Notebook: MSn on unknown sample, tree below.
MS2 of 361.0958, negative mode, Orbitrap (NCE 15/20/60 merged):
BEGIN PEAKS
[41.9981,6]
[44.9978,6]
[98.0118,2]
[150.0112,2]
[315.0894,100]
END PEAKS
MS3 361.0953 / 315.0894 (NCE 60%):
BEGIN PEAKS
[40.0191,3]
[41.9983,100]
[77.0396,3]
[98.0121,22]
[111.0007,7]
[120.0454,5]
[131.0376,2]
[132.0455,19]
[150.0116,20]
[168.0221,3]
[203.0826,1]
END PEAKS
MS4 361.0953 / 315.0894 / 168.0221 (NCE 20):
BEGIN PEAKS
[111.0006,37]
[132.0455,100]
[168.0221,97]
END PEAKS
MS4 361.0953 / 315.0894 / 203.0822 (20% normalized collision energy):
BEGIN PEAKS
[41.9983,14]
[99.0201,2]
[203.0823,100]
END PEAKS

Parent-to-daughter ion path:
C18H18ClN2O4-, minus CH2O2 gives C17H16ClN2O2-, minus C9H9NO gives C8H7ClNO-
C18H18ClN2O4-, minus CH2O2 gives C17H16ClN2O2-, minus C6H5Cl gives C11H11N2O2-
adduct: [M+HCOO]-
formula: C17H17ClN2O2
smiles: CC(NC(=O)CNC(=O)c1cccc(Cl)c1)c1ccccc1
